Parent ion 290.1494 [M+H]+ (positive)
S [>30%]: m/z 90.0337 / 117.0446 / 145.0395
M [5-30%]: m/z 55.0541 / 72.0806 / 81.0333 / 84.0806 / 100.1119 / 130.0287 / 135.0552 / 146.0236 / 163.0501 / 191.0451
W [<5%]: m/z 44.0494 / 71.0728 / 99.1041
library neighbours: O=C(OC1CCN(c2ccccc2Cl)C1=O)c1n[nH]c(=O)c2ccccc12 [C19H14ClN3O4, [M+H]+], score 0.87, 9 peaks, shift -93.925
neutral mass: 289.1426
candidate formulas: C15H19N3O3 (-1.8 ppm), C7H21ClFN7O2 (-2.8 ppm), C8H16FN9O2 (+3.5 ppm), C8H19N9OS (-4.2 ppm), C10H22F3N3OS (-5.0 ppm); 12 CHNOPSFCl formulas within 5 ppm
formula: C15H19N3O3
fragments: 145.0395 C8H5N2O+, 117.0446 C7H5N2+, 100.1119 C6H14N+
smiles: CCN(CC(C)(C)O)C(=O)c1n[nH]c(=O)c2ccccc12
instrument: Orbitrap ID-X
collision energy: NCE 60
